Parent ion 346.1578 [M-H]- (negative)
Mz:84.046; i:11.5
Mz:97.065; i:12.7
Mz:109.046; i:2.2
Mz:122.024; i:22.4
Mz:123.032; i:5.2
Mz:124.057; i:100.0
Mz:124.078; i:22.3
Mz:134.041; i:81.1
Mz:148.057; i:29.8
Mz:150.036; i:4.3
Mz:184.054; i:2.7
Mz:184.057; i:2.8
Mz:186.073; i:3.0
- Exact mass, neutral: 347.1645
- So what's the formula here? C18H22FN3O3
- Main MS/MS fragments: 148.057 C9H7FN-, 134.041 C8H5FN-, 124.057 C7H7FN-
- Determine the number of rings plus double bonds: 9
- Chemical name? N1-[1-(4-fluoro-2-methylphenyl)-2-oxopiperidin-3-yl]-N'1-methylcyclopropane-1,1-dicarboxamide
- Putative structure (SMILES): C1(NC(=O)C2(C(=O)NC)CC2)CCCN(c2ccc(F)cc2C)C1=O
- Which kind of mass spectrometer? Bruker timsTOF Pro 2
- Which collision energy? 60 eV
- CCS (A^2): 185.2
